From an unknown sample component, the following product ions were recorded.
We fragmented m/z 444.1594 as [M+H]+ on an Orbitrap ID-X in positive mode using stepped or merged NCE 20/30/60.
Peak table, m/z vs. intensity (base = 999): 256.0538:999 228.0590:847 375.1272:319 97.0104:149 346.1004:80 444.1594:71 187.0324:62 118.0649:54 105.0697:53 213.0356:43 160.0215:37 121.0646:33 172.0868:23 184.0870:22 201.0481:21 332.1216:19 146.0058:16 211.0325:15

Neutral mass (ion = [M+H]+): 444.1594 - 1.0073 = 443.1521 Da.
Accurate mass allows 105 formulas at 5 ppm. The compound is C23H21N7OS (-1.6 ppm, 17 rings plus double bonds).
My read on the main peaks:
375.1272 C21H19N4OS+, loss of C2H3N3
346.1004 C20H16N3OS+, loss of C3H6N4
256.0538 C13H10N3OS+, loss of C10H12N4
228.0590 C12H10N3S+, loss of C11H12N4O
118.0649 C8H8N+, loss of C15H14N6OS
Which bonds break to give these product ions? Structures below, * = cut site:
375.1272 *Cc1ccccc1CNC(=O)c1cc(-c2cccs2)nc2c1c(C)nn2C
256.0538 *C(=O)c1cc(-c2cccs2)nc2c1c(C)nn2C
228.0590 *c1cc(-c2cccs2)nc2c1c(C)nn2C
118.0649 *Cc1ccccc1CN*
This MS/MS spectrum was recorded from Cc1nn(C)c2nc(-c3cccs3)cc(C(=O)NCc3ccccc3Cn3cncn3)c12, which has the formula C23H21N7OS.
